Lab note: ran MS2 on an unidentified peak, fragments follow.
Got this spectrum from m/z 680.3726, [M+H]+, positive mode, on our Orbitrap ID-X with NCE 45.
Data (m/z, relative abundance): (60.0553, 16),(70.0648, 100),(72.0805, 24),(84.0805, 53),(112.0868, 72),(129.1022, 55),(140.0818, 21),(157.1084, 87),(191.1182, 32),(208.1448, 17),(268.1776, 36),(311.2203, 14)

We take [M+H]+, so the intact neutral weighs 680.3726 - 1.0073 = 679.3653 Da.
Got 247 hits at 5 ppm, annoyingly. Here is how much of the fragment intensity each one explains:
C30H49N9O9 0.0 ppm, 100%
C41H50ClN5O2 0.0 ppm, 100%
C40H50N5O3P +0.3 ppm, 100%
C36H47F2N7O4 -0.6 ppm, 100%
C30H57N5O8S2 +0.7 ppm, 100%
Rather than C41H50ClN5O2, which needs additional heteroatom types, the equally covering C30H49N9O9 is selected (0.0 ppm, RDBE 11).
Interpretation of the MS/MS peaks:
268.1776 C12H22N5O2+, loss of C18H28N4O7
157.1084 C6H13N4O+, loss of C24H37N5O8
129.1022 C6H13N2O+, loss of C24H37N7O8
112.0868 C5H10N3+, loss of C25H40N6O9
84.0805 C5H10N+, loss of C25H40N8O9
72.0805 C4H10N+, loss of C26H40N8O9; valine immonium
70.0648 C4H8N+, loss of C26H42N8O9
Proposed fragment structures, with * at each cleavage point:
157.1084 *C(=O)C(N)CCCN=C(N)N
84.0805 *C(*)CCCCN
72.0805 *CCCCN
70.0648 *CCCCN
Solution: Thymopentin (C30H49N9O9), SMILES CC(C)C(NC(=O)C(CC(=O)O)NC(=O)C(CCCCN)NC(=O)C(N)CCCN=C(N)N)C(=O)NC(Cc1ccc(O)cc1)C(=O)O.
